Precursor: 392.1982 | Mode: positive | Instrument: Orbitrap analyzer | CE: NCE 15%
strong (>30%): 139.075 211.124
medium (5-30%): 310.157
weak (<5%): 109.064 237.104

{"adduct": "[M+H]+", "candidate_formulas": "C20H26FN3O4 (+0.5 ppm), C14H30N7O2PS (-2.6 ppm), C18H31F2N3S2 (-4.7 ppm); 40 CHNOPSFCl formulas within 5 ppm", "formula": "C20H26FN3O4", "precursor_ion": "C20H27FN3O4+", "fragments": "310.157 C15H21FN3O3+, 211.124 C11H16FN2O+, 139.075 C8H11O2+", "smiles": "O(C)c1cc(N2CCN(C(=O)NC(COC)c3ccc(C)o3)CC2)ccc1F"}
